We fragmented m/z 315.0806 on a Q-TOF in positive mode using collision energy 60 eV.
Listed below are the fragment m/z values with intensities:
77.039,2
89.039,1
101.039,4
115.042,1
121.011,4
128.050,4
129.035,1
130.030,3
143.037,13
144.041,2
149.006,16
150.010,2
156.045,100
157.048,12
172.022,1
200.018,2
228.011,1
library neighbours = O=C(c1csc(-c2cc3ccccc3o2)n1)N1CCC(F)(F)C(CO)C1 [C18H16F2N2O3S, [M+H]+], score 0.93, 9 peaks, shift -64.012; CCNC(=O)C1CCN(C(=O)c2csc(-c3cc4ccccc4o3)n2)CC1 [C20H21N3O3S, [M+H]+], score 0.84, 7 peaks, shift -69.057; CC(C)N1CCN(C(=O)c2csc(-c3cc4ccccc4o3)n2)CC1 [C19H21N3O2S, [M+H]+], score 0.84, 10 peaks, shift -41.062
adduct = [M+H]+
formula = C16H14N2O3S
smiles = C1COCCN1C(=O)c1csc(-c2cc3ccccc3o2)n1
